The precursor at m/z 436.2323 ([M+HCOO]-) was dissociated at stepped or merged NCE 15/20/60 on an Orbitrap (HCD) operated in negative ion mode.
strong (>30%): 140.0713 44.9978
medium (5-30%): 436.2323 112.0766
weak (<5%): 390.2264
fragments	390.2264 C22H32NO5-; 140.0713 C7H10NO2-; 112.0766 C6H10NO-; 44.9978 CHO2-
neutral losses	CH2O2 (formic acid from the adduct) to 390.2264
formula	C22H33NO5
rdbe	7
smiles	C1=C2C(=O)OCC2C2(C)C(OC(=O)C(NC(C)=O)C(C)C)CCC(C)(C)C2C1
name	Berkedrimane A
